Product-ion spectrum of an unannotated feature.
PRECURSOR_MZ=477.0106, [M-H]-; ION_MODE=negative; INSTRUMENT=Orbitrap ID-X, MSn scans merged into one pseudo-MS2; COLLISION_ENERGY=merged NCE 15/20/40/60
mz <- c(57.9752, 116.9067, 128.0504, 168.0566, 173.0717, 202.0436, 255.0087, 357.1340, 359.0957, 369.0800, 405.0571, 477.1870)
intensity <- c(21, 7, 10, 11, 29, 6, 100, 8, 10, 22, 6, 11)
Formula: C21H17Cl3N4OS
Rdbe: 14
Smiles: O=C(C=Cc1ccccc1)NC(NC(=S)Nc1cccc2cccnc12)C(Cl)(Cl)Cl
Name: salubrinal
